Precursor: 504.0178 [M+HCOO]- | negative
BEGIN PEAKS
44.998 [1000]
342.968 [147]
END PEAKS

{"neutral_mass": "459.0192", "formula": "C18H14IN5O2", "rdbe": "14", "groups": "methoxy, nitrile, benzene ring", "smiles": "COc1cc(C=Nn2cnnc2)cc(I)c1OCc1ccccc1C#N", "name": "2-({2-iodo-6-methoxy-4-[(E)-(4H-1,2,4-triazol-4-ylimino)methyl]phenoxy}methyl)benzonitrile", "instrument": "Orbitrap ID-X", "collision_energy": "NCE 20%"}
